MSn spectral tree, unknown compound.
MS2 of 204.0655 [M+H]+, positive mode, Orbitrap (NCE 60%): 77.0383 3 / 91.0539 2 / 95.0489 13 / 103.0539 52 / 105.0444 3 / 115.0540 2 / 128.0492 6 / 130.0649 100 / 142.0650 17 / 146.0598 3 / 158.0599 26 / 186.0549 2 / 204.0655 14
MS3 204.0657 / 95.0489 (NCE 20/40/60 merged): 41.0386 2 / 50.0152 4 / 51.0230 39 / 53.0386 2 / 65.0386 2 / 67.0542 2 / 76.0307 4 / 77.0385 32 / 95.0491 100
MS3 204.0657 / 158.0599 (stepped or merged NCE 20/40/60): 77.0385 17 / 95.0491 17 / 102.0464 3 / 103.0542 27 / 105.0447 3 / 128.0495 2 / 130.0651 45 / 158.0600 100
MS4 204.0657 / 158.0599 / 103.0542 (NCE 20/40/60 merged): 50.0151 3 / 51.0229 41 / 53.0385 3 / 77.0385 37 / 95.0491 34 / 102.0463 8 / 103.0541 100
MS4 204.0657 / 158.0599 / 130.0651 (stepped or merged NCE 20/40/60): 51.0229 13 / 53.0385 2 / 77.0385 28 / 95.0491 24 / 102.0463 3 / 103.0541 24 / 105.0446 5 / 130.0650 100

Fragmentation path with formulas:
C11H10NO3+, minus CH2O2 gives C10H8NO+, minus C2HNO gives C8H7+
C11H10NO3+, minus CH2O2 gives C10H8NO+, minus CO gives C9H8N+
What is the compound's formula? C11H9NO3
Structure, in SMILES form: c12[nH]cc(C(=O)O)c(=O)c1cccc2C
